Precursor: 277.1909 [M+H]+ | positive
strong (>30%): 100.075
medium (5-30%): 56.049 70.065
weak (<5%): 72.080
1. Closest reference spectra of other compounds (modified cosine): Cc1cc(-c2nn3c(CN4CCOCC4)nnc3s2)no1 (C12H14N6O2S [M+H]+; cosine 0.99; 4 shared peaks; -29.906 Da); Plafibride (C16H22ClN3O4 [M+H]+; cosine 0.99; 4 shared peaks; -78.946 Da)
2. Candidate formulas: C16H24N2O2 (-0.6 ppm), C11H25ClN6 (+2.5 ppm), C9H24N8S (-3.0 ppm), C13H25FN2O3 (-4.7 ppm)
3. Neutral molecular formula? C16H24N2O2
4. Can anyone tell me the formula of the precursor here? C16H25N2O2+
5. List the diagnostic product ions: 100.075 = methylene-morpholinium
6. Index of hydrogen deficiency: 6
7. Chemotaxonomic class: Organoheterocyclic compounds > Indoles and derivatives
8. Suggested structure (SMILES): CCc1c(C)[nH]c2c1C(=O)C(CN1CCOCC1)CC2
9. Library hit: Molindone
10. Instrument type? Orbitrap ID-X
11. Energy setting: 60% (normalized)
